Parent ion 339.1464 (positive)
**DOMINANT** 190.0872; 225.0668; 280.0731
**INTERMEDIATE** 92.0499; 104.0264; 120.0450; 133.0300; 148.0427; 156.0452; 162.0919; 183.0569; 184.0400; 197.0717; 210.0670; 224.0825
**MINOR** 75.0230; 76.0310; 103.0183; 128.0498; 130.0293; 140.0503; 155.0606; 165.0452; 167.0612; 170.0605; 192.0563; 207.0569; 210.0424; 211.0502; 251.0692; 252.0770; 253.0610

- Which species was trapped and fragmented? [M+H]+
- Which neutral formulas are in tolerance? C15H27FO3S2 (+1.7 ppm), C10H22F4N4O2S (-2.5 ppm), C11H23F4N2O3P (+2.6 ppm), C18H18N4O3 (+3.6 ppm); 51 CHNOPSFCl formulas within 10 ppm
- Which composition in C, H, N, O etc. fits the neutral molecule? C18H18N4O3
- Please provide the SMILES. CCCNC(=O)c1cccc(C(=O)Nc2cnc3onc(C)c3c2)c1
- Instrument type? Bruker timsTOF Pro 2
- Collision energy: 40 eV
- Collision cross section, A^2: 194.7
